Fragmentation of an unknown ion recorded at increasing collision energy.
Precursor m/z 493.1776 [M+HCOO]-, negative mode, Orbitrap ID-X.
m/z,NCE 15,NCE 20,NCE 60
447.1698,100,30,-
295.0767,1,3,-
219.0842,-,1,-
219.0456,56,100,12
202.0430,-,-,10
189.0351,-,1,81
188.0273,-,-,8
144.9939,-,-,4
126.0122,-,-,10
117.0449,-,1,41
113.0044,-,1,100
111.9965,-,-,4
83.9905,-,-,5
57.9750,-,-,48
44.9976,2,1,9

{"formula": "C22H24N8OS", "smiles": "n1(-c2ccccc2)c(CCc2ccccc2O)nnc1SCc1nc(N)nc(N(C)C)n1"}
